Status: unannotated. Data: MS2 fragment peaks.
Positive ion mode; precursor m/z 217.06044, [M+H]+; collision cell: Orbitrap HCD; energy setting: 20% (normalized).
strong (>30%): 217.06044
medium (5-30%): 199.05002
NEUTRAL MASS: 216.0535
FRAGMENTS: 199.05002 C11H7N2O2+
FORMULA: C11H8N2O3
GROUPS: carboxylic acid, pyridine
SMILES: O=C(O)c1ccc(-c2ccccn2)[nH]c1=O
